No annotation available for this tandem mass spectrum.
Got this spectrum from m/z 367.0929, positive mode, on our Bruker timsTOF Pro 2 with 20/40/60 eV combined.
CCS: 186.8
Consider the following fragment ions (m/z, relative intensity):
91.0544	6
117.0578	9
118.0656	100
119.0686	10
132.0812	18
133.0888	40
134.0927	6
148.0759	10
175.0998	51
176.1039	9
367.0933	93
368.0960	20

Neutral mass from [M+H]+: 367.0929 - 1.0073 = 366.0856 Da.
Accurate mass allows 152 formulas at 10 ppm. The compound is C17H16F2N2O3S (+1.8 ppm, 10 rings plus double bonds).
Main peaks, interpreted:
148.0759 C9H10NO+, loss of C8H7F2NO2S
133.0888 C9H11N+, loss of C8H6F2NO3S
132.0812 C9H10N+, loss of C8H7F2NO3S
118.0656 C8H8N+, loss of C9H9F2NO3S
117.0578 C8H7N+, loss of C9H10F2NO3S
91.0544 C7H7+, loss of C10H10F2N2O3S; benzyl/tropylium
Assign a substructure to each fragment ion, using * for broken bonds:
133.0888 *c1ccc2c(c1)CC(C)N2*
132.0812 *c1ccc2c(c1)CC(C)N2*
This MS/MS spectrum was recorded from C1c2cc(S(=O)(=O)Nc3ccc(F)c(F)c3)ccc2N(C(C)=O)C1C, which has the formula C17H16F2N2O3S.
